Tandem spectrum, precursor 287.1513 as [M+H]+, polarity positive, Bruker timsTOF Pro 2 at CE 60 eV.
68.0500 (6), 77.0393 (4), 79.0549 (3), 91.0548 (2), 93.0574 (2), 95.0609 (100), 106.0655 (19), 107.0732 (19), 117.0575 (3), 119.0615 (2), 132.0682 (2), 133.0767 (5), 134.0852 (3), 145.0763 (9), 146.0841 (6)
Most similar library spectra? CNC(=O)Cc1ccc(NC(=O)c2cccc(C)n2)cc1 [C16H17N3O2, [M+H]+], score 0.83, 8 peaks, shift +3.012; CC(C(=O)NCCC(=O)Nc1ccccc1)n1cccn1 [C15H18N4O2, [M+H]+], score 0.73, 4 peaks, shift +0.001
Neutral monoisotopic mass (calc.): 286.1430
Formula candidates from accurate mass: C9H24Cl2N6 (+0.3 ppm), C14H23ClN2O2 (-2.7 ppm), C15H18N4O2 (+3.7 ppm); 23 CHNOPSFCl formulas within 10 ppm
What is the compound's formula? C15H18N4O2
Substructures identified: aniline nitrogen; carbamate; benzene ring; pyrazole
Which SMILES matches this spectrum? Cc1c[nH]nc1CNc1cccc(N2CCOC2=O)c1C
Molecule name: 3-(2-methyl-3-{[(4-methyl-1H-pyrazol-3-yl)methyl]amino}phenyl)-1,3-oxazolidin-2-one
